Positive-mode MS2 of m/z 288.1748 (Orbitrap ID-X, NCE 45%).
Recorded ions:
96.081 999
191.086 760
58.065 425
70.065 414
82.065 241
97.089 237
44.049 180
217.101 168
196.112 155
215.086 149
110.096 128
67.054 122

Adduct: [M+H]+
Neutral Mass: 287.1674
Fragments: 191.086 C15H11+, 96.081 C6H10N+, 82.065 C5H8N+, 70.065 C4H8N+, 58.065 C3H8N+
Formula: C21H21N
Rdbe: 12
Name: Cyproheptadine
Smiles: CN1CCC(=C2c3ccccc3C=Cc3ccccc32)CC1
